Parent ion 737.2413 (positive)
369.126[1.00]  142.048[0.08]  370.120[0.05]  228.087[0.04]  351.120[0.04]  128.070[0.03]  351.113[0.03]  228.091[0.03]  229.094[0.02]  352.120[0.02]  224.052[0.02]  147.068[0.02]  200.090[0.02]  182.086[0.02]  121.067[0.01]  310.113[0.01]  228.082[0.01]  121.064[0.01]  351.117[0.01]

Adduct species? [2M+H]+
Q: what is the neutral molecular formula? C17H18F2N2O5
Double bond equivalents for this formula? 9
Top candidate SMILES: O=C(O)CC1CN(C(=O)C2CC(=O)N(c3ccc(F)cc3F)C2)CCO1
Which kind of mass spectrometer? Bruker timsTOF Pro 2
Collision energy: 40 eV
CCS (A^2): 256.5
